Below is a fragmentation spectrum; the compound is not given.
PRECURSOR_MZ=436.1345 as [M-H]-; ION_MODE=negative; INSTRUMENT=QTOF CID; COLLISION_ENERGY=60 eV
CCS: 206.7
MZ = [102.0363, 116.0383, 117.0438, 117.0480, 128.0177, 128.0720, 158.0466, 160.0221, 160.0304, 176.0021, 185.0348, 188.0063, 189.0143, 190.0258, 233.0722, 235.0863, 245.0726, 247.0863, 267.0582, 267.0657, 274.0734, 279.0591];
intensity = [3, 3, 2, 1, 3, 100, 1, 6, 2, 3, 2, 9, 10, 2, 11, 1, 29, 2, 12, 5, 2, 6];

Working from [M-H]-: M = 436.1345 + 1.0073 = 437.1418 Da.
209 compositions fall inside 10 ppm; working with C23H23N3O4S (+1.9 ppm; RDBE 14).
Product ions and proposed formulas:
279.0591 C16H11N2OS-, loss of C7H11NO3
267.0582 C15H11N2OS-, loss of C8H11NO3
233.0722 C15H9N2O-, loss of C8H13NO3S
189.0143 C9H5N2OS-, loss of C14H17NO3
188.0063 C9H4N2OS-, loss of C14H18NO3
128.0720 C6H10NO2-, loss of C17H12N2O2S
Structural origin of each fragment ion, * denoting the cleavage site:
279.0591 *CSc1nc2ccccc2c(=O)n1Cc1ccccc1
267.0582 *Sc1nc2ccccc2c(=O)n1Cc1ccccc1
233.0722 *c1nc2ccccc2c(=O)n1Cc1ccccc1
128.0720 *N1CCC(C(=O)O)CC1
Best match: n1(Cc2ccccc2)c(SCC(=O)N2CCC(C(=O)O)CC2)nc2ccccc2c1=O [C23H23N3O4S]
